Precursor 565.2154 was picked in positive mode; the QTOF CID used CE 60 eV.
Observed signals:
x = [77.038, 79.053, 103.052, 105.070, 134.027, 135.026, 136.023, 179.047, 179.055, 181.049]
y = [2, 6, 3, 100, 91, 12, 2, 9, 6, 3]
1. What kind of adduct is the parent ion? [2M+H]+
2. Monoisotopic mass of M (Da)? 282.1038
3. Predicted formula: C13H18N2O3S
4. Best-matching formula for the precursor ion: C26H37N4O6S2+
5. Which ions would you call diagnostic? 77.038 = phenyl
6. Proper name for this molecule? 2-(1,1-dioxo-1lambda6,2-thiazolidin-2-yl)-N-(1-phenylethyl)acetamide
7. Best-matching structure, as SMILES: CC(NC(=O)CN1CCCS1(=O)=O)c1ccccc1
